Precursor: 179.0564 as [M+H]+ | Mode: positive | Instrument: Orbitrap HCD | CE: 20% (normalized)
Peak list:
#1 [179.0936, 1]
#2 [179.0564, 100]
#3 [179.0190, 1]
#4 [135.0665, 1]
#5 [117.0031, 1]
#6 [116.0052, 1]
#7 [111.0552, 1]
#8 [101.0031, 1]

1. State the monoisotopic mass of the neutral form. 178.0491
2. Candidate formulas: C7H6N4O2 (+0.3 ppm), C7H14OS2 (+2.9 ppm)
3. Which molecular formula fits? C7H6N4O2
4. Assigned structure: Cc1ccn2nc(C(=O)O)nc2n1
